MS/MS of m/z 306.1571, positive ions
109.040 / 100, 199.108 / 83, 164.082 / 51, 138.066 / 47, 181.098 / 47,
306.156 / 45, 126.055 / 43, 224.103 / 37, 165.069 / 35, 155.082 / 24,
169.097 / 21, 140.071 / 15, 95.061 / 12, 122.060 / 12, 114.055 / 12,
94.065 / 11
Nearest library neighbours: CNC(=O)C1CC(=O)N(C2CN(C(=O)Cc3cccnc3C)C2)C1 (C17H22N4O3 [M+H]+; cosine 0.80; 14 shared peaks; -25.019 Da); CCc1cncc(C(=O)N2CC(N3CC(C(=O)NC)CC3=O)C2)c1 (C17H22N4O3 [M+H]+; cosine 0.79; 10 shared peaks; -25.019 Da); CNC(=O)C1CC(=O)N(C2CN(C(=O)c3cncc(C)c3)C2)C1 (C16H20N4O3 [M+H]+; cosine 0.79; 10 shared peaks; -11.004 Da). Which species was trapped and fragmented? [M+H]+. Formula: C14H19N5O3. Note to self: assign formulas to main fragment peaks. 181.098 C9H13N2O2+; 164.082 C8H10N3O+; 138.066 C6H8N3O+; 126.055 C6H8NO2+; 109.040 C5H5N2O+. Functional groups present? amide; lactam; pyrazole. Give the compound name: N-methyl-1-[1-(1-methyl-1H-pyrazole-5-carbonyl)azetidin-3-yl]-5-oxopyrrolidine-3-carboxamide. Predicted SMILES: CNC(=O)C1CC(=O)N(C2CN(C(=O)c3ccnn3C)C2)C1. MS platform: Bruker timsTOF Pro 2. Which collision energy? stepped 20/40/60 eV. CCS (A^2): 173.4.
